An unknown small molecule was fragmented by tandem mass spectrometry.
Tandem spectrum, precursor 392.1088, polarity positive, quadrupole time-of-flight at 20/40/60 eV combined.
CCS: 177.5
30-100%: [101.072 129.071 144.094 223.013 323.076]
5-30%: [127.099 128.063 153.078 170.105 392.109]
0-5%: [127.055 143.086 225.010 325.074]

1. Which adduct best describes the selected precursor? [M+H]+
2. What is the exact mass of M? 391.1008
3. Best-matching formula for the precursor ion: C17H23BrN5O+
4. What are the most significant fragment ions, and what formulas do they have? 323.076 C15H20BrN2O+, 223.013 C11H12Br+, 101.072 C4H9N2O+
5. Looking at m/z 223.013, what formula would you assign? C11H12Br+
6. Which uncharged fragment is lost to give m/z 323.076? C2H3N3
7. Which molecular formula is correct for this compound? C17H22BrN5O
8. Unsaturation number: 9
9. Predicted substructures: urea, benzene ring, aryl bromide
10. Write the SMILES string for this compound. CC(Cn1cncn1)NC(=O)NC1CCCCc2cc(Br)ccc21
